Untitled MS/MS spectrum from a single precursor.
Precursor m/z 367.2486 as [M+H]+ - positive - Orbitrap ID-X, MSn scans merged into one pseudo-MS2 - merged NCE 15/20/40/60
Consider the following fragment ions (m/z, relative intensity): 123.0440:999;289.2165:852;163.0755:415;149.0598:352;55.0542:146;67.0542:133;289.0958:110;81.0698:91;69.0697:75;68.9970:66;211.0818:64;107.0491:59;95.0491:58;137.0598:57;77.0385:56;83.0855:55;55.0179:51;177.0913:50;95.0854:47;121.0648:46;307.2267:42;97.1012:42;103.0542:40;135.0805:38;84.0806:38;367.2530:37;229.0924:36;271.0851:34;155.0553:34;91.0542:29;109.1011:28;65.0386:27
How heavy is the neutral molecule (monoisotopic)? 366.2406. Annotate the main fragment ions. 289.2165 C19H29O2+; 163.0755 C10H11O2+; 149.0598 C9H9O2+; 123.0440 C7H7O2+; 55.0542 C4H7+. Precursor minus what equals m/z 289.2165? C2H6O3. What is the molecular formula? C21H34O5. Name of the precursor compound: [(2R,12S)-1-(3,5-dihydroxyphenyl)-12-hydroxytridecan-2-yl] acetate. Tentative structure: CC(=O)OC(CCCCCCCCCC(C)O)Cc1cc(O)cc(O)c1.
